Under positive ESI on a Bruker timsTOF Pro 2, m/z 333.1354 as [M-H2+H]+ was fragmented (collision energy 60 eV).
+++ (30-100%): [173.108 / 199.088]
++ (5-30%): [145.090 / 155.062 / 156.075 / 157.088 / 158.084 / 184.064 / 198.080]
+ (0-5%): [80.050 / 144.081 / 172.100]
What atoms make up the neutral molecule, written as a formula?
C19H18N4O2
Peak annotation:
199.088 C12H11N2O+, 198.080 C12H10N2O+, 184.064 C11H8N2O+, 173.108 C11H13N2+, 172.100 C11H12N2+, 158.084 C10H10N2+, 155.062 C10H7N2+
Title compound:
N1-{[3-(1-methyl-1H-pyrazol-4-yl)phenyl]methyl}benzene-1,4-dicarboxamide
Suggested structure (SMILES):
Cn1cc(-c2cccc(CNC(=O)c3ccc(C(N)=O)cc3)c2)cn1
